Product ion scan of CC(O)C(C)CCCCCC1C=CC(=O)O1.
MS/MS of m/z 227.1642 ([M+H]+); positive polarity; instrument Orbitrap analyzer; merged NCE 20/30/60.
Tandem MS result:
55.0540 100 C4H7+
191.1429 78 C13H19O+
69.0696 75 C5H9+
163.1480 75 C12H19+
79.0540 56 C6H7+
107.0852 55 C8H11+
93.0696 50 C7H9+
67.0540 49 C5H7+
81.0696 48 C6H9+
123.1166 44 C9H15+
91.0540 41 C7H7+
149.1323 33 C11H17+
